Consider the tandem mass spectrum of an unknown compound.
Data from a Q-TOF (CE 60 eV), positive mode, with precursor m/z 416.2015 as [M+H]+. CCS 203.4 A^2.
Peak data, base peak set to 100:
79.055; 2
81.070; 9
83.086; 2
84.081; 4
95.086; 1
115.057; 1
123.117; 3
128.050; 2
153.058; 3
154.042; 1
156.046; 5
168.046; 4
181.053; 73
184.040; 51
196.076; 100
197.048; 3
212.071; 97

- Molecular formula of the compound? C22H29N3O3S
- Structural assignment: CCN1C(=O)c2cccc3c(S(=O)(=O)NC4CC(C)(C)NC(C)(C)C4)ccc1c23
